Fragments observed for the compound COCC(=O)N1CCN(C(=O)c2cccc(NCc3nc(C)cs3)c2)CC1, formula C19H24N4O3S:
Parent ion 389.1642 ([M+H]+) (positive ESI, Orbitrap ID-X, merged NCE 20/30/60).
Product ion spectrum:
above 30% of base peak at m/z 112.0215 [C5H6NS+]	231.0589 [C12H11N2OS+]	249.0695.
5-30% at m/z 72.0027	100.0215 [C4H6NS+]	113.0293 [C5H7NS+]	118.0650 [C8H8N+]	162.0372	170.0839	203.0638 [C11H11N2S+]	389.1647 [C19H25N4O3S+].
below 5% at m/z 68.0494 [C4H6N+]	85.0106	132.0444 [C8H6NO+]	169.0761 [C11H9N2+]	187.0451 [C11H9NS+]	188.0404 [C10H8N2S+]	202.0559 [C11H10N2S+].
